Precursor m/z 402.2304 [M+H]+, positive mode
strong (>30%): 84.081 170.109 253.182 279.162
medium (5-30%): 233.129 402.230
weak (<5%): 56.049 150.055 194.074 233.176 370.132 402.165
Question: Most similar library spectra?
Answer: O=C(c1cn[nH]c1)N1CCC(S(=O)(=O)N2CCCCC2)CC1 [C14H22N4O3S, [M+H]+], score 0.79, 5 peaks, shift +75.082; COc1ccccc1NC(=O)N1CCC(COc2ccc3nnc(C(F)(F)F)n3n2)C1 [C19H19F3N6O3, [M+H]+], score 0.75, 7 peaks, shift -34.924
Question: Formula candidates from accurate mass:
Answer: C21H28FN5O2 (+1.0 ppm), C21H36FNOS2 (+2.2 ppm), C16H29ClFN9 (+3.2 ppm), C21H31N5OS (-4.5 ppm), C18H34F3NO3S (+4.9 ppm); 30 CHNOPSFCl formulas within 5 ppm
Question: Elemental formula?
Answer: C21H28FN5O2
Question: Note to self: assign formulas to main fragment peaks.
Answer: 279.162 C14H20FN4O+; 253.182 C13H22FN4+; 233.129 C13H17N2O2+; 170.109 C8H13FN3+; 150.055 C8H8NO2+; 84.081 C5H10N+
Question: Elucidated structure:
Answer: COc1cccc(NC(=O)N2CCCC(N(C)c3ncnc(C(C)C)c3F)C2)c1
Question: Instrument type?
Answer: Orbitrap ID-X
Question: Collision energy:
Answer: 30% (normalized)
